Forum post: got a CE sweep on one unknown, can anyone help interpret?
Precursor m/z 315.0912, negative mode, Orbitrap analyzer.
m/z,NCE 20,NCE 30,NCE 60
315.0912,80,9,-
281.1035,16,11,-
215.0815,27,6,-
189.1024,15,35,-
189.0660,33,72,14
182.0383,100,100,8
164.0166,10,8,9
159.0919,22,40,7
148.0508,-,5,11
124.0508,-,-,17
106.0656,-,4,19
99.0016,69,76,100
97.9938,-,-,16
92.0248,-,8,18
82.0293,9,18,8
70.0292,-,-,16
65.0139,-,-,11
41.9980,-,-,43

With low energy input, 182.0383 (C7H8N3OS-) is the prominent product ion; with high energy input, 99.0016 (C3H3N2S-) is.
Q: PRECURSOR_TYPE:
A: [M-H]-
Q: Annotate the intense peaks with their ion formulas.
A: 215.0815 C12H11N2O2-; 189.1024 C11H13N2O-; 189.0660 C10H9N2O2-; 182.0383 C7H8N3OS-; 159.0919 C10H11N2-; 124.0508 C5H6N3O-; 106.0656 C7H8N-; 99.0016 C3H3N2S-
Q: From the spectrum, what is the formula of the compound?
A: C15H16N4O2S
Q: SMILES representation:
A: Cc1ccccc1NC(=O)N1CCN(c2nccs2)C(=O)C1
Q: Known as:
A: N-(2-methylphenyl)-3-oxo-4-(1,3-thiazol-2-yl)piperazine-1-carboxamide
